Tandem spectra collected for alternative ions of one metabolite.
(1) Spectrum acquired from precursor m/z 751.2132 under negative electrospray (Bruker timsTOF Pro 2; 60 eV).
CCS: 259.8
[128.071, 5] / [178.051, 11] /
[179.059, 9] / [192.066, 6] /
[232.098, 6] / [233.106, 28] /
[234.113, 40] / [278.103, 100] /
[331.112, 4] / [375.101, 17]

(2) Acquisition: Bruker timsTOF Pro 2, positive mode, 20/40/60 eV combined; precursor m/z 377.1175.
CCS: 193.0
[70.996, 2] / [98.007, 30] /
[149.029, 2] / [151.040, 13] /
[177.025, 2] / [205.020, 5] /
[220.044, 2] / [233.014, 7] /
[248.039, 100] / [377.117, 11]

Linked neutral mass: 376.1102 from 751.2132 as [2M-H]-; 376.1102 from 377.1175 as [M+H]+
Write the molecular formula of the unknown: C18H20N2O5S
Note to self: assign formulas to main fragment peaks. from the [2M-H]- precursor, 278.103 C14H16NO5-, 234.113 C13H16NO3-, 232.098 C13H14NO3-, 192.066 C10H10NO3-, 178.051 C9H8NO3-
What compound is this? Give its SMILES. c1cc(C(=O)N2CCCC(C(=O)O)C2)cc(OC)c1OCc1cscn1
